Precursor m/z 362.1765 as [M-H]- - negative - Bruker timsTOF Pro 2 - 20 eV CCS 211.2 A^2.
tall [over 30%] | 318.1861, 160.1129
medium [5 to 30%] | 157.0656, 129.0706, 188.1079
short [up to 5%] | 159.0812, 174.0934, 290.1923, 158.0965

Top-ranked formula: C23H25NO3. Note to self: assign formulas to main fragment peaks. 318.1861 C22H24NO-; 188.1079 C12H14NO-; 160.1129 C11H14N-; 157.0656 C11H9O-; 129.0706 C10H9-. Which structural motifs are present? carboxylic acid; amide; benzene ring; piperidine. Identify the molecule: 1-[2-(2-methylphenyl)cyclopropanecarbonyl]-4-phenylpiperidine-4-carboxylic acid. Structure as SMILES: Cc1ccccc1C1CC1C(=O)N1CCC(C(=O)O)(c2ccccc2)CC1.
